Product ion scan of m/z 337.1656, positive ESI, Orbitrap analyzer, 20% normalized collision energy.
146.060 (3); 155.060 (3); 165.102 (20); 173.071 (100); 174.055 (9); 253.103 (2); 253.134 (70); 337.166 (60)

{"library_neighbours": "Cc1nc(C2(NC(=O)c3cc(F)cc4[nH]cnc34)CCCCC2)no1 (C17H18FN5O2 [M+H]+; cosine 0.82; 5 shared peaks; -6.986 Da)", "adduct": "[M+H]+", "neutral_mass": "336.1586", "formula": "C19H20N4O2", "precursor_ion": "C19H21N4O2+", "smiles": "Cc1noc(C2(NC(=O)c3ccc4ccccc4n3)CCCCC2)n1"}
